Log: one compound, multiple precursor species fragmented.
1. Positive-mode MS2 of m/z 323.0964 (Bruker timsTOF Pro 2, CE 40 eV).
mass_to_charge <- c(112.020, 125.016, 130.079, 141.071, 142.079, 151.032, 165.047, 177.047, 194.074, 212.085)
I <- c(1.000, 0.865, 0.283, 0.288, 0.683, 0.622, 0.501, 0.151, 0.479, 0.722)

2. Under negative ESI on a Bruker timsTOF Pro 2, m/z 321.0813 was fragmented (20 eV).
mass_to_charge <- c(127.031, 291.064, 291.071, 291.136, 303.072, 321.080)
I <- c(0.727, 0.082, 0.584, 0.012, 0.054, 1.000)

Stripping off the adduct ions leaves 322.0891 from 323.0964 as [M+H]+, 322.0886 from 321.0813 as [M-H]-.
1. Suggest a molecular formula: C16H16ClFN2O2
2. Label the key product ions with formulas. from the [M-H]- precursor, 303.072 C16H13ClFN2O-; 291.071 C15H13ClFN2O-; 127.031 C5H4FN2O-
3. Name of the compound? [(3S,4R)-4-(4-chlorophenyl)-1-(4-fluoro-1H-pyrrole-2-carbonyl)pyrrolidin-3-yl]methanol
4. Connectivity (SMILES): O=C(c1cc(F)c[nH]1)N1CC(CO)C(c2ccc(Cl)cc2)C1
